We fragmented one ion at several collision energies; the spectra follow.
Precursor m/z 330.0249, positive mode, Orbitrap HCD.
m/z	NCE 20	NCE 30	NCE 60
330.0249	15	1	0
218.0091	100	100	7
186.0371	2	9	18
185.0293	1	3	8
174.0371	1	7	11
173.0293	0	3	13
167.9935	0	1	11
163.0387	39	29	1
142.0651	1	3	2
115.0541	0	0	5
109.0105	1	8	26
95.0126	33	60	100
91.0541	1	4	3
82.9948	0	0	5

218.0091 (C11H8NS2+) dominates at low energy and 95.0126 (C5H3O2+) at high energy.
Adduct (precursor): [M+H]+. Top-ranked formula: C16H11NO3S2. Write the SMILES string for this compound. O=C(OCC#CCSc1nc2ccccc2s1)c1ccco1.
